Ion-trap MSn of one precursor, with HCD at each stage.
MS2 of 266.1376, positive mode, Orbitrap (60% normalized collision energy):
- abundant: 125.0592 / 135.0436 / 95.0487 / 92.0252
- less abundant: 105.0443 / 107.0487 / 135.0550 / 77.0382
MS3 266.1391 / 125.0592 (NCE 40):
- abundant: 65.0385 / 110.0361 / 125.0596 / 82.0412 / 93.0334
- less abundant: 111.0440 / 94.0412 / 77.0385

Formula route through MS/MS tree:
C14H20NO4+, minus C7H11NO2 gives C7H9O2+
{"adduct": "[M+H]+", "formula": "C14H19NO4", "name": "N-(3-methoxybenzoyl)leucine", "smiles": "OC(=O)C(CC(C)C)NC(=O)c1cccc(OC)c1"}
